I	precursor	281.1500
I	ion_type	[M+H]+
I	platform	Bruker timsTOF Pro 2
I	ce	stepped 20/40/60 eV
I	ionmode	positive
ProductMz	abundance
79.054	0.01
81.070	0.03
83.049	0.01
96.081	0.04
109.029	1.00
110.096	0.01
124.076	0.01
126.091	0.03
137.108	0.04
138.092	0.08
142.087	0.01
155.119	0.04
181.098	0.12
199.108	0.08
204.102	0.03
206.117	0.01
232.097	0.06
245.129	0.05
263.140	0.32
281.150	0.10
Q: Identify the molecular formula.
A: C14H20N2O4
Q: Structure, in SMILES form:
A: CNC(=O)CC1(O)CCCN(C(=O)c2ccc(C)o2)C1
